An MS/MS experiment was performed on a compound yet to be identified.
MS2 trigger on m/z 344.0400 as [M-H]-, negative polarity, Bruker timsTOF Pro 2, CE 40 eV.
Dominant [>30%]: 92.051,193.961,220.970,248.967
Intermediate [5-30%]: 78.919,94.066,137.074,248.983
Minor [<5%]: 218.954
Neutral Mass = 345.0477
Precursor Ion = C16H15BrN3O-
Fragments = 248.967 C10H6BrN2O-; 220.970 C9H6BrN2-; 193.961 C8H5BrN-; 94.066 C6H8N-; 92.051 C6H6N-
Diagnostic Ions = 78.919 = bromide
Formula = C16H16BrN3O
Rdbe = 10
Groups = amide, nitrile, benzene ring, indole, aryl bromide
Smiles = N#CC1(C(=O)NCc2cc3cc(Br)ccc3[nH]2)CCCC1
Name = N-[(5-bromo-1H-indol-2-yl)methyl]-1-cyanocyclopentane-1-carboxamide
